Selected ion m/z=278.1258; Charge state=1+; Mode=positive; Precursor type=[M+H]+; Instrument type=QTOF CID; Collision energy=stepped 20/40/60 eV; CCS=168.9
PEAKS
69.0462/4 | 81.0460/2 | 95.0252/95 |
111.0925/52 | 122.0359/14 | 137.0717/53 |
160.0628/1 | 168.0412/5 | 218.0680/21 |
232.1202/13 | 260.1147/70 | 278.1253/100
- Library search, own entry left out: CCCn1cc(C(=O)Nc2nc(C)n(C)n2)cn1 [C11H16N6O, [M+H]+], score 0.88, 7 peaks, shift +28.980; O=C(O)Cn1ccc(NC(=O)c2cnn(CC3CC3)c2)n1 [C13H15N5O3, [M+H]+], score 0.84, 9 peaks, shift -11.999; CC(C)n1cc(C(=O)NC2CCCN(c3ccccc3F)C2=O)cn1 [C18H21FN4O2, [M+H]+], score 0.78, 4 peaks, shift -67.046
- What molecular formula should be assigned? C12H15N5O3
- Assigned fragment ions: 260.1147 C12H14N5O2+, 137.0717 C7H9N2O+, 95.0252 C4H3N2O+
- Structure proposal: CCCn1cc(C(=O)Nc2ccn(CC(=O)O)n2)cn1
